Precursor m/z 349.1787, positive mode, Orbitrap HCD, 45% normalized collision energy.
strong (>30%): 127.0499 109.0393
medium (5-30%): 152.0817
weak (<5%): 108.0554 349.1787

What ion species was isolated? [M+H]+
Which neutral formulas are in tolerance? C16H21FN6O2 (+1.2 ppm), C21H26F2S (-2.6 ppm), C13H25ClF4N4 (+3.0 ppm); 24 CHNOPSFCl formulas within 5 ppm
What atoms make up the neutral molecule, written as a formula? C16H21FN6O2
Any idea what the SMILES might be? CC(C)c1nc(N2CCN(C(=O)c3cn(C)cn3)CC2)[nH]c(=O)c1F
